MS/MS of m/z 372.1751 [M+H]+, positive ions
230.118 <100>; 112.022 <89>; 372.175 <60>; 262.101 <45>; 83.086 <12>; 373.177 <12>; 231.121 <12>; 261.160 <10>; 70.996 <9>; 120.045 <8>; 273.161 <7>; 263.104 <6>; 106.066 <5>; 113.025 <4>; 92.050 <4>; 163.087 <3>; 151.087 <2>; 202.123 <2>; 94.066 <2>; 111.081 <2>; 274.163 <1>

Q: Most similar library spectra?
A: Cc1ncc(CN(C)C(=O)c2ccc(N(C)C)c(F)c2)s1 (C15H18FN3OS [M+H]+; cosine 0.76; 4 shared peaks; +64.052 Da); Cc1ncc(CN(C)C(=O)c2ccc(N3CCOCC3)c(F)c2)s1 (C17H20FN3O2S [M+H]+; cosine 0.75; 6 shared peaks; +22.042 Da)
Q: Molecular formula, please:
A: C20H25N3O2S
Q: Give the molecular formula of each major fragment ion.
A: 262.101 C13H16N3OS+; 230.118 C14H16NO2+; 112.022 C5H6NS+
Q: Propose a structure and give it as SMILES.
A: Cc1ncc(CN(C)C(=O)c2cccc(NC(=O)C3CCCCC3)c2)s1
Q: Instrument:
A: Bruker timsTOF Pro 2
Q: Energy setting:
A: 20/40/60 eV combined
Q: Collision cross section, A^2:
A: 189.3
